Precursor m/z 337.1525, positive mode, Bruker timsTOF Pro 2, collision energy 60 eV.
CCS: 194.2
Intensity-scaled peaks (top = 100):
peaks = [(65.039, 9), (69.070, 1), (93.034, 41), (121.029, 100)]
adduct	[M+Na]+
neutral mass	314.1630
formula	C18H22N2O3
fragments	121.029 C7H5O2+, 93.034 C6H5O+, 65.039 C5H5+
name	4-(cyclopentyloxy)-N-methyl-N-[(5-methyl-1,2-oxazol-3-yl)methyl]benzamide
smiles	Cc1cc(CN(C)C(=O)c2ccc(OC3CCCC3)cc2)no1
